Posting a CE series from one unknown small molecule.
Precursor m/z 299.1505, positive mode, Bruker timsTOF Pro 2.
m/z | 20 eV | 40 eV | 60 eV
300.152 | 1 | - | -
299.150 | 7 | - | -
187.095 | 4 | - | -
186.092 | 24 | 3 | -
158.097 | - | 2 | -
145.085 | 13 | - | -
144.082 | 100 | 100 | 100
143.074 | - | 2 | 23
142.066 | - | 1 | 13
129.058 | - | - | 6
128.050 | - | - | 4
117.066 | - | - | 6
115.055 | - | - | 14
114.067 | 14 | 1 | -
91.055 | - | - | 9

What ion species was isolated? [M+H]+. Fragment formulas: 186.092 C12H12NO+, 144.082 C10H10N+, 143.074 C10H9N+, 142.066 C10H8N+, 115.055 C9H7+, 114.067 C4H8N3O+. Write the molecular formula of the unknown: C16H18N4O2. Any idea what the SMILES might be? Cc1cccc2c(CCC(=O)NC(C)c3ncon3)c[nH]c12.
